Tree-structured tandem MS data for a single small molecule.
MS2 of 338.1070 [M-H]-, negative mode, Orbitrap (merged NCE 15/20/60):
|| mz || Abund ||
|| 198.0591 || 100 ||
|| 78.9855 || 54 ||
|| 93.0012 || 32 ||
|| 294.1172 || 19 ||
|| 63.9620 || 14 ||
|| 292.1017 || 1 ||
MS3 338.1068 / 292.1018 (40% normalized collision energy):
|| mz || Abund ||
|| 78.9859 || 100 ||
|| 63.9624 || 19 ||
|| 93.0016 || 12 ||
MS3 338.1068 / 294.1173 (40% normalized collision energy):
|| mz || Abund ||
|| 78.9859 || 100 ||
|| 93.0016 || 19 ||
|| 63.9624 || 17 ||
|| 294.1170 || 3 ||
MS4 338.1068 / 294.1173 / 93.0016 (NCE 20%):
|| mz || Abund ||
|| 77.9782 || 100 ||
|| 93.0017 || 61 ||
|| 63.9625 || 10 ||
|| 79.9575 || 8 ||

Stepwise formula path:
C16H20NO5S-, minus CH2O2 gives C15H18NO3S-
C16H20NO5S-, minus CO2 gives C15H20NO3S-, minus C13H15NO gives C2H5O2S-
{"formula": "C16H21NO5S", "smiles": "CS(=O)(=O)CCc1ccc(NC(=O)C2(C(=O)O)CCCC2)cc1"}
